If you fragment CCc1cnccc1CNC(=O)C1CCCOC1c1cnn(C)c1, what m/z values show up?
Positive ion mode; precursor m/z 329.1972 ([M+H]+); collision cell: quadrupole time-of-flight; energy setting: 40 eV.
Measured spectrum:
93.0581; 3
94.0655; 2
95.0610; 17
106.0656; 11
108.0814; 23
118.0660; 23
119.0634; 13
120.0813; 11
133.0764; 3
134.0847; 6
135.0921; 100
147.0920; 5
149.1079; 8
163.0873; 39
165.0664; 6
167.1185; 50
193.0980; 3
229.1449; 3
329.1975; 8
CCS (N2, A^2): 177.8
